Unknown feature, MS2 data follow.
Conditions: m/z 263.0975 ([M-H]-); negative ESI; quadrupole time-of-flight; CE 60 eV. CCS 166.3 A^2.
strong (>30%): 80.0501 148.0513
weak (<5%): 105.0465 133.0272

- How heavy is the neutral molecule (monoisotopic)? 264.1045
- Annotated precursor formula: C12H15N4OS-
- Main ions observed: 80.0501 C5H6N-
- Propose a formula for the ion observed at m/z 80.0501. C5H6N-
- Loss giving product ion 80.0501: C7H9N3OS
- Neutral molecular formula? C12H16N4OS
- What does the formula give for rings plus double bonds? 7
- functional_groups: amide
- Canonical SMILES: CC(C)Cc1nnc(NC(=O)c2cccn2C)s1
